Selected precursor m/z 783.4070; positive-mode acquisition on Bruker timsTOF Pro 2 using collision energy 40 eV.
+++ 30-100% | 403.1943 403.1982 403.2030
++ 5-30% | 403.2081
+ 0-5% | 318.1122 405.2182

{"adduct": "[2M+Na]+", "formula": "C23H28N2O3", "fragments": "318.1122 C20H16NO3+", "rdbe": "11", "smiles": "CC(Oc1ccccc1C(=O)N1CCCCC1)C(=O)NCCc1ccccc1"}
